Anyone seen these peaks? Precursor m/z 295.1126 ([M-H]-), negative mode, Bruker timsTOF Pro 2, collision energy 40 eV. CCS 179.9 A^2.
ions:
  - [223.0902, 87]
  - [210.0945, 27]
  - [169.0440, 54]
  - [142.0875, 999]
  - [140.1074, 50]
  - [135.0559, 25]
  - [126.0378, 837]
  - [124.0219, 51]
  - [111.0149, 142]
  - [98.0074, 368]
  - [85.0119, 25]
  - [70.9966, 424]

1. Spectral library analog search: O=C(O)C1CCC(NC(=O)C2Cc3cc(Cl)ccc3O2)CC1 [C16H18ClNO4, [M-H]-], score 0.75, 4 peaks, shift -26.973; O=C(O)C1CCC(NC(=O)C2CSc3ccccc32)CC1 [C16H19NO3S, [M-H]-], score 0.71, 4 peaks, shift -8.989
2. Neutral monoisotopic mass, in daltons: 296.1195
3. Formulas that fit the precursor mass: C12H14F2N6O (+0.5 ppm), C14H20N2O3S (+1.4 ppm), C6H16F4N6O3 (-7.2 ppm), C12H19F3N2OS (+9.6 ppm); 34 CHNOPSFCl formulas within 10 ppm
4. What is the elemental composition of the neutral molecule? C14H20N2O3S
5. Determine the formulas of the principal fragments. 142.0875 C7H12NO2-, 126.0378 C6H8NS-, 98.0074 C4H4NS-
6. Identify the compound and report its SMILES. Cc1ncsc1CCC(=O)N1CCC(CC(=O)O)CC1
7. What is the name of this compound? 2-{1-[3-(4-methyl-1,3-thiazol-5-yl)propanoyl]piperidin-4-yl}acetic acid
